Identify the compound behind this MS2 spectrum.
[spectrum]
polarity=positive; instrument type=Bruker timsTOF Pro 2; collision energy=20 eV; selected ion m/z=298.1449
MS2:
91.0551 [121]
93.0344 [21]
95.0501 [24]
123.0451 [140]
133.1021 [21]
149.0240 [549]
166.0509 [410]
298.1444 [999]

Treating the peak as [M+H]+ leaves a neutral of 298.1449 - 1.0073 = 297.1376 Da.
Q: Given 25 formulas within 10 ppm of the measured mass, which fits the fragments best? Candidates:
C15H20FNO4 0.0 ppm, 100%
C18H19NO3 +3.8 ppm, 100%
C13H20ClN5O +6.7 ppm, 100%
Result: C18H19NO3 (+3.8 ppm, RDBE 10). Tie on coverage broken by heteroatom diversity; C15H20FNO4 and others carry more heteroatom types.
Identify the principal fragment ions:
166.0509 C8H8NO3+, loss of C10H12
149.0240 C8H5O3+, loss of C10H15N
123.0451 C7H7O2+, loss of C11H13NO
91.0551 C7H7+, loss of C11H13NO3; benzyl/tropylium
Substructures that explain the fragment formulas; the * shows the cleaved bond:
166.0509 *NC(=O)c1ccc2c(c1)OCO2
149.0240 *C(=O)c1ccc2c(c1)OCO2
123.0451 *c1ccc2c(c1)OCO2
91.0551 *Cc1ccccc1
Output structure CC(CCc1ccccc1)NC(=O)c1ccc2c(c1)OCO2, formula C18H19NO3.
